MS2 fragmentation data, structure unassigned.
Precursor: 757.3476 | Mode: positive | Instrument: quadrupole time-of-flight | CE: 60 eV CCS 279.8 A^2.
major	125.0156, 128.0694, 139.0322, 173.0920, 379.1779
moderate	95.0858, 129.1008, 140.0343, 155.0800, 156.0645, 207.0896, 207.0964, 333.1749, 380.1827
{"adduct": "[2M+H]+", "formula": "C20H27ClN2O3", "smiles": "O=C(NC(c1cccc(Cl)c1)C1CCCCC1)C1CCC(C(=O)O)NC1", "name": "5-{[(3-chlorophenyl)(cyclohexyl)methyl]carbamoyl}piperidine-2-carboxylic acid"}
